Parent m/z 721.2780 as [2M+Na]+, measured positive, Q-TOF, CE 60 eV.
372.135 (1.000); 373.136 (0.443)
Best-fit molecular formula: C17H23N3O3S
For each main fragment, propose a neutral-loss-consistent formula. 372.135 C17H23N3NaO3S+
